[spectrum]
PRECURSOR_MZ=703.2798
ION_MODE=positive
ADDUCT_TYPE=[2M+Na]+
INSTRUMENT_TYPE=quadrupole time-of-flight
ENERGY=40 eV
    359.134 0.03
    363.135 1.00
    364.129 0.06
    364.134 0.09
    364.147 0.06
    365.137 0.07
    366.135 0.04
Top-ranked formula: C16H24N2O4S. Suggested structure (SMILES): CC(C)CC(NC(=O)c1ccc(S(C)(=O)=O)cc1)C(=O)N(C)C. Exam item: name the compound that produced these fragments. 2-[(4-methanesulfonylphenyl)formamido]-N,N,4-trimethylpentanamide.
